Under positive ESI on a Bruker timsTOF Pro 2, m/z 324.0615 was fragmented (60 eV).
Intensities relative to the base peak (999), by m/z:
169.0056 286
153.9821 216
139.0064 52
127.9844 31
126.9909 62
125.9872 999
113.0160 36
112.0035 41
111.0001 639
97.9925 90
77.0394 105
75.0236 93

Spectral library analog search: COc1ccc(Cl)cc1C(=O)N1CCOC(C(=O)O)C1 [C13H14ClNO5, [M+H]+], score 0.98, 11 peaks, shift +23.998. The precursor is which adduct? [M+H]+. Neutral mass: 323.0536. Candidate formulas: C13H13ClF3NO3 (+1.9 ppm), C11H12F3N3O3S (-2.9 ppm), C8H14ClN7O3S (-7.8 ppm), C7H16F2N3O5PS (+8.0 ppm), C12H15ClFNO6 (-9.2 ppm); 83 CHNOPSFCl formulas within 10 ppm. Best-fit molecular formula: C13H13ClF3NO3. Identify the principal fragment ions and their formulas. 169.0056 C8H6ClO2+; 125.9872 C6H3ClO+; 111.0001 C6H4Cl+. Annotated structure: COc1ccc(Cl)cc1C(=O)N1CCC(O)(C(F)(F)F)C1.
